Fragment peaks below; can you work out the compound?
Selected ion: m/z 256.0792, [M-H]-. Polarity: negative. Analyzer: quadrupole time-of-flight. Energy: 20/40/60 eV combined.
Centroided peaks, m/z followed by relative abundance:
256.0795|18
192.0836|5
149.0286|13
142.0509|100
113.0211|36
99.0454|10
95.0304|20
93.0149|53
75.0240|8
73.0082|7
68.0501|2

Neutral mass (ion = [M-H]-): 256.0792 + 1.0073 = 257.0865 Da.
Q: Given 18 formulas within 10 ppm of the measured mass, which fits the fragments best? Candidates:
C12H13F2NO3 +0.5 ppm, 100%
C10H15F4NS +1.3 ppm, 62%
C6H14F2N5O2P +4.5 ppm, 73%
C8H20NO4PS +5.5 ppm, 66%
C7H16FN3O4S +7.5 ppm, 66%
Top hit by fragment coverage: C12H13F2NO3 [+0.5 ppm, RDBE 6]
Given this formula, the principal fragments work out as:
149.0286 C8H4FNO-, loss of C4H8FO2
142.0509 C6H8NO3-, loss of C6H4F2
113.0211 C6H3F2-, loss of C6H9NO3
99.0454 C5H7O2-, loss of C7H5F2NO
95.0304 C6H4F-, loss of C6H8FNO3
93.0149 C6H2F-, loss of C6H10FNO3
75.0240 C6H3-, loss of C6H9F2NO3
73.0082 C6H-, loss of C6H11F2NO3
Annotation: CC(C)C(NC(=O)c1c(F)cccc1F)C(=O)O, C12H13F2NO3
